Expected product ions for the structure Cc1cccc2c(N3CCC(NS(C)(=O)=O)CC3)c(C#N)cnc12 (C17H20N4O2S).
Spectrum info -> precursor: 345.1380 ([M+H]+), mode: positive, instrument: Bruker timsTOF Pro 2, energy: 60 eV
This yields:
big peaks (30-100%):
168.0681 [C11H8N2+] / 181.0640 / 183.0921 [C12H11N2+] / 195.0858 / 196.0873 [C12H10N3+] / 210.1030 [C13H12N3+] / 222.1029 [C14H12N3+]
mid-size peaks (5-30%):
143.0736 [C10H9N+] / 154.0538 [C10H6N2+] / 170.0886 / 182.0841 [C12H10N2+] / 184.0895 / 185.1032 / 194.0708 [C12H8N3+] / 207.0802 / 208.0871 [C13H10N3+]
CCS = 176.1
